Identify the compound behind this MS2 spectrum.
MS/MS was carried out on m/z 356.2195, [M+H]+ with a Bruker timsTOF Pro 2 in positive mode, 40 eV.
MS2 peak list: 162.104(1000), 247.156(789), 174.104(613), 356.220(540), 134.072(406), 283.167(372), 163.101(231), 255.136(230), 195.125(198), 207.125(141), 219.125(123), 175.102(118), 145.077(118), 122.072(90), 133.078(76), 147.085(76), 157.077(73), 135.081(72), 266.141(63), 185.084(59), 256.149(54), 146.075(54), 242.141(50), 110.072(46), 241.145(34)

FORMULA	C18H25N7O
SMILES	Cc1ccnc(NC2CCN(c3nc(C(=O)N(C)C)nc(C)c3C)C2)n1
